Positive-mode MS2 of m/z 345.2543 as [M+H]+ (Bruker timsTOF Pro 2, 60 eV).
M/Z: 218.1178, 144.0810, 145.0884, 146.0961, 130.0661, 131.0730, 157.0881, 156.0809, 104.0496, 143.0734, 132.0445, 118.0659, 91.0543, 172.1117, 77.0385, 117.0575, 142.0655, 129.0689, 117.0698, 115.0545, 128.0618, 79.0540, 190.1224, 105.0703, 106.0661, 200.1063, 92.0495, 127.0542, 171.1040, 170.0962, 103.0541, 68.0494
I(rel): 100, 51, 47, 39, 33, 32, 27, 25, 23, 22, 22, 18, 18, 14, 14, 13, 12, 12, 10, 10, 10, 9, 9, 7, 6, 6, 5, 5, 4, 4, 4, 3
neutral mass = 344.2464
precursor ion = C21H33N2O2+
fragments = 218.1178 C13H16NO2+; 145.0884 C10H11N+; 144.0810 C10H10N+
formula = C21H32N2O2
rdbe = 7
groups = amide; alcohol; aniline nitrogen; benzene ring; pyrrolidine
smiles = CC(C)CCN(C(=O)c1ccc(N2CCC(C(C)O)C2)cc1)C1CC1
